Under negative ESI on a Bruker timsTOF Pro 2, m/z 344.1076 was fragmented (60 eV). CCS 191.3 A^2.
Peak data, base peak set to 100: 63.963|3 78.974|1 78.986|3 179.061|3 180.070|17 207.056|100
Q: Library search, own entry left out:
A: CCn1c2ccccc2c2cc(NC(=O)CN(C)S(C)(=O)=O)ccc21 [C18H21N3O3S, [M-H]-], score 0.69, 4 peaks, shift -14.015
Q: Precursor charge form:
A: [M-H]-
Q: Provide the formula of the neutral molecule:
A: C17H19N3O3S
Q: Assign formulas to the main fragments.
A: 207.056 C13H7N2O-; 78.986 CH3O2S-; 63.963 O2S-
Q: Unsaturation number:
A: 10
Q: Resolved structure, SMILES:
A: N(C(=O)CNS(C)(=O)=O)c1ccc2c(c1)c1ccccc1n2CC
